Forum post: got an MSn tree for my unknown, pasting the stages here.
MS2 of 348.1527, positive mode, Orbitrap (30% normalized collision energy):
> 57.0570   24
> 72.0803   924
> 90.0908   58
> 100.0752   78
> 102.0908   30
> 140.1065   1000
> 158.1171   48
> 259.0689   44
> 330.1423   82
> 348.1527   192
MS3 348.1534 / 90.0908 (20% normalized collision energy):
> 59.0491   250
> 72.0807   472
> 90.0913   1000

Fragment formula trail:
C15H21F3N3O3+, minus C11H9F3N2O2 gives C4H12NO+
What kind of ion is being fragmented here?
[M+H]+
Which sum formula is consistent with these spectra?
C15H20F3N3O3
Structure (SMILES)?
CC1COCC(CO)(CNC(=O)c2ccnc(C(F)(F)F)c2)N1C
